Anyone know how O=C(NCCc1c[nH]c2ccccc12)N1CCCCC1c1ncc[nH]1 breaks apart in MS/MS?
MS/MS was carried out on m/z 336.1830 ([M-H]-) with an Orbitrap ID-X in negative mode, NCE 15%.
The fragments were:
# dominant (> 30 %)
150.104,185.072
# intermediate (5–30 %)
41.998,336.183
